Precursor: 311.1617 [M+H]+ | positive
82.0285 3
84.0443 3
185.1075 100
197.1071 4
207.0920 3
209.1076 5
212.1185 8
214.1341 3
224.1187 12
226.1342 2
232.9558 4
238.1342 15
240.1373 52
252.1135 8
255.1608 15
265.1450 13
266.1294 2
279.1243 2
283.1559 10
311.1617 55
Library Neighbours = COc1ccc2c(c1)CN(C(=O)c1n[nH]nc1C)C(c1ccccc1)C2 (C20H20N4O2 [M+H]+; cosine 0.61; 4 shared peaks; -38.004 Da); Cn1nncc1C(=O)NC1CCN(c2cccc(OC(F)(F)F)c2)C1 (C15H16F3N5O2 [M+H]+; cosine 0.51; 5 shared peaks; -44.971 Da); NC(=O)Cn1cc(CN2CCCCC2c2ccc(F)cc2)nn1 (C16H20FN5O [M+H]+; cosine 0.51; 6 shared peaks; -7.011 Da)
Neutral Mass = 310.1542
Formula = C16H18N6O
Rdbe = 11
Groups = amide; benzene ring; pyrazole
Smiles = Cn1cc(-c2ccc(CCNC(=O)c3cn(C)nn3)cc2)cn1
Instrument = Orbitrap ID-X
Collision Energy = 15% (normalized)
